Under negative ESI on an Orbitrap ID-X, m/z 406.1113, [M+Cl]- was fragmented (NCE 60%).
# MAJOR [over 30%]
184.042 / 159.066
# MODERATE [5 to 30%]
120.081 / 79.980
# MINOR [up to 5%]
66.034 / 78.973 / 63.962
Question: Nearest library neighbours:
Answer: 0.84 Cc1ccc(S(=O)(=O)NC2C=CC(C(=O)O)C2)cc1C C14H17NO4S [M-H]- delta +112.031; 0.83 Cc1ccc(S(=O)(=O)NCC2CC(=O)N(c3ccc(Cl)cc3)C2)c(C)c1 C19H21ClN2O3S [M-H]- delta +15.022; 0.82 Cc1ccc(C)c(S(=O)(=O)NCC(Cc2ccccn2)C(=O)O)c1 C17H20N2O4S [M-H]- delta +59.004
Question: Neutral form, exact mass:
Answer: 371.1416
Question: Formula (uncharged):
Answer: C18H21N5O2S
Question: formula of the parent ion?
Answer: C18H21ClN5O2S-
Question: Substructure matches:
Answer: sulfonamide, benzene ring
Question: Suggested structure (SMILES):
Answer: Cc1ccc(C)c(S(=O)(=O)NCCNc2ccc(-n3cccc3)nn2)c1
Question: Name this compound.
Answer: N-(2-((6-(1H-pyrrol-1-yl)pyridazin-3-yl)amino)ethyl)-2,5-dimethylbenzenesulfonamide
